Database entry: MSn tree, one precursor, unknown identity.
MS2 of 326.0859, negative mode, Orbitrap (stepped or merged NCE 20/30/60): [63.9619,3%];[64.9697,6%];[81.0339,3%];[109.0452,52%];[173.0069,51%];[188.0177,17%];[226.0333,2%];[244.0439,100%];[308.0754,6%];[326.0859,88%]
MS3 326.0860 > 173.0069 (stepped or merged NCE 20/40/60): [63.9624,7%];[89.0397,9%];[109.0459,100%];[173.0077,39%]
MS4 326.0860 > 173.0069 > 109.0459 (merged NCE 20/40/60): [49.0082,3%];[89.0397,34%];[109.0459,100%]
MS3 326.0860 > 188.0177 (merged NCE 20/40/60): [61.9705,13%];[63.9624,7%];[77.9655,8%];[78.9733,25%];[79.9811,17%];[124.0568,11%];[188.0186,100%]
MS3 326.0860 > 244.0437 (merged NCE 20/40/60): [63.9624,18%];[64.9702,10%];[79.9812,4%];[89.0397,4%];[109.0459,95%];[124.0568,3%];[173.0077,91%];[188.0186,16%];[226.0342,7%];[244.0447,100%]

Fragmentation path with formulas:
C15H17FNO4S- -(C5H11FO3)-> C10H6NOS-
C15H17FNO4S- -(C2H7FO2)-> C13H10NO2S-
1. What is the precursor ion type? [M-H]-
2. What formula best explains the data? C15H18FNO4S
3. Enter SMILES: Cc1cc(F)ccc1S(=O)(=O)NCC(C)(O)Cc1ccco1
